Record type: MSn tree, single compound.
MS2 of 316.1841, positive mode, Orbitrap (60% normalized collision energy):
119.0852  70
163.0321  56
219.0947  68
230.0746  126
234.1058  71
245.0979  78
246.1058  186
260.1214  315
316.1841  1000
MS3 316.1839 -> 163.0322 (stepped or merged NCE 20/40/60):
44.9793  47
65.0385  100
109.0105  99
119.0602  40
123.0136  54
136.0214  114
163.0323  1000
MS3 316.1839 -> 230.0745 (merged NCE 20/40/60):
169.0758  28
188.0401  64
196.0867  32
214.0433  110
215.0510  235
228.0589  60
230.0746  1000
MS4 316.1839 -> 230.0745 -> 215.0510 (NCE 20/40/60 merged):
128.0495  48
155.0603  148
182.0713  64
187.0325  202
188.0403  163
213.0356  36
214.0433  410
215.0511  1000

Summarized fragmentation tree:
C18H26N3S+ -(C10H19N)-> C8H7N2S+
C18H26N3S+ -(C6H14)-> C12H12N3S+ -(CH3)-> C11H9N3S+
How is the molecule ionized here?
[M+H]+
Which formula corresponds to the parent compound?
C18H25N3S
Identify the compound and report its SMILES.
CCC1CCc2c(sc3ncnc(N4CCC(C)CC4)c23)C1
